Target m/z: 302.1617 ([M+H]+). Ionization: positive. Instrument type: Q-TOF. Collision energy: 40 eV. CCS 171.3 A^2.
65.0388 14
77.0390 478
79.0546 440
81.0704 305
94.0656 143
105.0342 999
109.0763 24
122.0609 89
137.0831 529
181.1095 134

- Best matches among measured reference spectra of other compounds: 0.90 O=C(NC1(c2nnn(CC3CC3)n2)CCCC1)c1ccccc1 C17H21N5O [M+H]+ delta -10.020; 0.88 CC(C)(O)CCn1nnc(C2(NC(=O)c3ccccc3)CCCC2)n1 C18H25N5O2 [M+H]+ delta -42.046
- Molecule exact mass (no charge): 301.1539
- Which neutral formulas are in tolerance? C15H19N5O2 (+1.8 ppm), C12H20FN5O3 (-2.0 ppm), C15H27NOS2 (+3.4 ppm), C14H23NO6 (+6.3 ppm); 23 CHNOPSFCl formulas within 10 ppm
- Molecular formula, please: C15H19N5O2
- Major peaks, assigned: 181.1095 C8H13N4O+; 137.0831 C6H9N4+; 122.0609 C7H8NO+; 105.0342 C7H5O+; 94.0656 C6H8N+; 79.0546 C6H7+; 77.0390 C6H5+
- Do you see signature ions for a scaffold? 105.0342 = benzoyl; 77.0390 = phenyl
- Putative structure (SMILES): O=C(NC1(c2nnn(CCO)n2)CCCC1)c1ccccc1
